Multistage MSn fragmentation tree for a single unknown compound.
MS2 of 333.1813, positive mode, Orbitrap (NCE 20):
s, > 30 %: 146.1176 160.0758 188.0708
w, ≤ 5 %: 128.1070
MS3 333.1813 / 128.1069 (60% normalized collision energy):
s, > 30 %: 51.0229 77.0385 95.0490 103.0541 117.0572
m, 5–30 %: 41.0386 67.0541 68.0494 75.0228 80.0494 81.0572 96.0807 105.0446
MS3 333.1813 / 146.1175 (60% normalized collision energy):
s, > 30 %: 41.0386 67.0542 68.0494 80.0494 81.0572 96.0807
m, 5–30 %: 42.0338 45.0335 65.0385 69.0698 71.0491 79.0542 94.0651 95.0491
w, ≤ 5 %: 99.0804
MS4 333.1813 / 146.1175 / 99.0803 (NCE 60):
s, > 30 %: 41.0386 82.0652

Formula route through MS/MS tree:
C18H25N2O4+, minus C11H11NO3 gives C7H14NO+
C18H25N2O4+, minus C11H9NO2 gives C7H16NO2+, minus CH5NO gives C6H11O+
Question: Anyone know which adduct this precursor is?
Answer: [M+H]+
Question: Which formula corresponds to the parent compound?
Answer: C18H24N2O4
Question: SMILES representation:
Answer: c1cccc2c1N(CC(=O)N1CCC(O)(COC)CC1)C(=O)CC2
